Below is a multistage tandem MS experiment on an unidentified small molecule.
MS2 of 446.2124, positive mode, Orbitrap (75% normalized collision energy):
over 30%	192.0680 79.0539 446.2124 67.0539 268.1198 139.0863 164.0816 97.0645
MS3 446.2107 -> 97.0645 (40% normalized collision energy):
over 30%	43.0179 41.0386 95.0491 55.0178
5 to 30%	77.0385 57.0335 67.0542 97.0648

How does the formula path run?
C21H26F2N7O2+ -(C15H17F2N7O)-> C6H9O+
Adduct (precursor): [M+H]+
Which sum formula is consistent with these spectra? C21H25F2N7O2
Compound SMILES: n1c(-c2cnc(N)cc2C(F)F)nc(N2C3CCC2COC3)nc1N1C2CCC1COC2
